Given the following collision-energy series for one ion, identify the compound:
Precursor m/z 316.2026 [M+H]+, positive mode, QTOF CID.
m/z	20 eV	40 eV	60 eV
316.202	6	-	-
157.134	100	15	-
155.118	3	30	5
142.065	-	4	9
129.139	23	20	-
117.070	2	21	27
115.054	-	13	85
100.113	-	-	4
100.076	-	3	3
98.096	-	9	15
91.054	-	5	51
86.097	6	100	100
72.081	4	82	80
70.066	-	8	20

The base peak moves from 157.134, C8H17N2O+, at the lowest energy to 86.097, C5H12N+, at the highest.
Fragments	157.134 C8H17N2O+; 155.118 C8H15N2O+; 129.139 C7H17N2+; 117.070 C9H9+; 115.054 C9H7+; 98.096 C6H12N+; 91.054 C7H7+; 86.097 C5H12N+
Formula	C18H25N3O2
Smiles	N1(CCC)CCCN(C(=O)NCC2Cc3ccccc32)CC1=O
Name	N-({bicyclo[4.2.0]octa-1,3,5-trien-7-yl}methyl)-3-oxo-4-propyl-1,4-diazepane-1-carboxamide
